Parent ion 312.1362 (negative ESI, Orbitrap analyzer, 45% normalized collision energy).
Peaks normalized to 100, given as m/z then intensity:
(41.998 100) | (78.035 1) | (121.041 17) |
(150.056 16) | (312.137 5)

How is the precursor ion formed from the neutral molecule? [M-H]-. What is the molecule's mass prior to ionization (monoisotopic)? 313.1426. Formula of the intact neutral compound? C17H19N3O3. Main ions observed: 150.056 C8H8NO2-, 121.041 C6H5N2O-, 41.998 CNO-. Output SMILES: COc1cccc(C(=O)NCCCNC(=O)c2ccncc2)c1.
